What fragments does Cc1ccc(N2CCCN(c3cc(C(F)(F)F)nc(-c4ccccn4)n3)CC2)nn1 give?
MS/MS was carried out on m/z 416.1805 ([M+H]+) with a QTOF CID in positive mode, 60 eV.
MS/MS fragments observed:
# +++ (>30%)
122.072 [C6H8N3+]	150.103 [C8H12N3+]	253.070 [C11H8F3N4+]	148.088 [C8H10N3+]	224.044 [C10H5F3N3+]	176.119 [C10H14N3+]
# ++ (5-30%)
281.103 [C13H12F3N4+]	95.061 [C5H7N2+]	109.077	199.048 [C9H6F3N2+]	279.086 [C13H10F3N4+]	110.072 [C5H8N3+]	259.079 [C13H9F2N4+]	206.053 [C10H6F2N3+]	241.070 [C10H8F3N4+]	134.072 [C7H8N3+]
Collision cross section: 186.5
